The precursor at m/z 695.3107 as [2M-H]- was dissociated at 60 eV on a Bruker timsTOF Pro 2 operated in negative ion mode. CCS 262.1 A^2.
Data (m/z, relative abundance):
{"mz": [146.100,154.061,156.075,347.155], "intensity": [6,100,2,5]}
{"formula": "C17H21FN4O3", "rdbe": "9", "groups": "ester; methoxy; urea; benzene ring; pyrazole; aryl fluoride", "smiles": "COC(=O)c1cc(NC(=O)NCC(C)(C)c2ccccc2F)n(C)n1"}
